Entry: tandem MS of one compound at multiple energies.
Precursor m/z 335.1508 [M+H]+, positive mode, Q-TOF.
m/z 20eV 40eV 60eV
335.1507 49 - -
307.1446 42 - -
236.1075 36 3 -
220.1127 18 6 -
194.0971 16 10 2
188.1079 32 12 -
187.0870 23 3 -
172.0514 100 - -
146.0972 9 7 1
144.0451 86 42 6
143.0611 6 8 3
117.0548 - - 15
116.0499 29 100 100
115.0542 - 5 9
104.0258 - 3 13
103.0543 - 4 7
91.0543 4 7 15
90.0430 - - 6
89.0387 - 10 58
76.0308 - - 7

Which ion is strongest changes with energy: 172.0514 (C9H6N3O+) at the low end, 116.0499 (C8H6N+) at the high end.
Fragment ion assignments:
236.1075 C16H14NO+, 220.1127 C16H14N+, 194.0971 C14H12N+, 172.0514 C9H6N3O+, 144.0451 C9H6NO+, 116.0499 C8H6N+, 91.0543 C7H7+, 89.0387 C7H5+
Elemental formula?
C19H18N4O2
Connectivity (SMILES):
O=C(c1ccccc1-n1ccnn1)N1CCOC(c2ccccc2)C1
